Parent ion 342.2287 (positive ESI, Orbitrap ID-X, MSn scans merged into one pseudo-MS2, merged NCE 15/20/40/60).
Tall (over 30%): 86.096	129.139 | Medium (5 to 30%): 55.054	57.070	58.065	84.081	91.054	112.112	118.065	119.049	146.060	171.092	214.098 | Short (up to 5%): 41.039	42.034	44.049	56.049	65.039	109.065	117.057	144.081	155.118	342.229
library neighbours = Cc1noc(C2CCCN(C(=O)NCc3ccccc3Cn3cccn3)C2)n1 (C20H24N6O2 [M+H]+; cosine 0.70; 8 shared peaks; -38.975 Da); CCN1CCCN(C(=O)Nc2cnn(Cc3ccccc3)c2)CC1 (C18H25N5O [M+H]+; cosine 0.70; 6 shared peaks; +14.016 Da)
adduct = [M+H]+
candidate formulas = C15H32FNO6 (+0.2 ppm), C19H27N5O (-0.4 ppm), C19H35NS2 (+1.0 ppm), C11H29ClFN9 (-1.2 ppm), C14H27F4N5 (+3.4 ppm); 9 CHNOPSFCl formulas within 5 ppm
formula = C19H27N5O
fragments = 214.098 C12H12N3O+; 146.060 C9H8NO+; 129.139 C7H17N2+; 86.096 C5H12N+; 57.070 C4H9+
rdbe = 9
smiles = c1cccc(Cn2cccn2)c1CNC(=O)N1CCCNC(C)(C)C1
